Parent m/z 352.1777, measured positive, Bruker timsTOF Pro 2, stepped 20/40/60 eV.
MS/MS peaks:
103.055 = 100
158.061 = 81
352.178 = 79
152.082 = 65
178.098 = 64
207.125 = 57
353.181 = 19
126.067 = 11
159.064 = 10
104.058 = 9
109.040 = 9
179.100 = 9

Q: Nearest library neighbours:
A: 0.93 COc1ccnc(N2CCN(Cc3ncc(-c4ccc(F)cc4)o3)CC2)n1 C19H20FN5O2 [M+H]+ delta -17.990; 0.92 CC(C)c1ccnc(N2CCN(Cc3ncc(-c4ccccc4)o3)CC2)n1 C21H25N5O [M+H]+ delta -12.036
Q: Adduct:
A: [M+H]+
Q: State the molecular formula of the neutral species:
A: C19H21N5O2
Q: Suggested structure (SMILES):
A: COc1ccnc(N2CCN(Cc3ncc(-c4ccccc4)o3)CC2)n1
